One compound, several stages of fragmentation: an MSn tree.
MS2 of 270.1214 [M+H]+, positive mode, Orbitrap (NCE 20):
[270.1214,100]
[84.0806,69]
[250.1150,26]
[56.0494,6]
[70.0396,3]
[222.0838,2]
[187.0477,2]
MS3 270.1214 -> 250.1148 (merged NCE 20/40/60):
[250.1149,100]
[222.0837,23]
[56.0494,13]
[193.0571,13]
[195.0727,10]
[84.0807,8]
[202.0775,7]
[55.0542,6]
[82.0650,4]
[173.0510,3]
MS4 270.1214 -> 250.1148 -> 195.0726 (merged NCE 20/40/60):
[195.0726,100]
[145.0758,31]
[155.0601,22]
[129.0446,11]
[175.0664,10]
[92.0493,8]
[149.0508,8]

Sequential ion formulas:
C13H15F3N3+ -(FH)-> C13H14F2N3+ -(C3H5N)-> C10H9F2N2+
Question: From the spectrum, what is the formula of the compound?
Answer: C13H14F3N3
Question: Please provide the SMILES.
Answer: FC(F)(F)c1nc2ccccc2n1C1CCNCC1
